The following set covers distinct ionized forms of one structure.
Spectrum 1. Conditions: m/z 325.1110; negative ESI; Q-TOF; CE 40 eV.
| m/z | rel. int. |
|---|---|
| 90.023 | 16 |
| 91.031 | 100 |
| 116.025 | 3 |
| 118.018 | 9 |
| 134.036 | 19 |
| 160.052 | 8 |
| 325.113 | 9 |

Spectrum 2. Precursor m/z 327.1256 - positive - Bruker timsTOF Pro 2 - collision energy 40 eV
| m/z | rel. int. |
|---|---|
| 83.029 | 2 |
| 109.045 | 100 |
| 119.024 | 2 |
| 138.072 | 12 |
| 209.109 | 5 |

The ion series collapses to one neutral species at 326.1183 from 325.1110 as [M-H]-; 326.1183 from 327.1256 as [M+H]+.
Predicted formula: C17H15FN4O2
Assigned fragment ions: from the [M-H]- precursor, 134.036 C6H4N3O-, 116.025 C6H2N3-
Name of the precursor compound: 4-cyano-N-{1-[(4-fluorophenyl)methyl]-2-oxopyrrolidin-3-yl}-1H-pyrrole-2-carboxamide
Structure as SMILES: N#Cc1c[nH]c(C(=O)NC2CCN(Cc3ccc(F)cc3)C2=O)c1
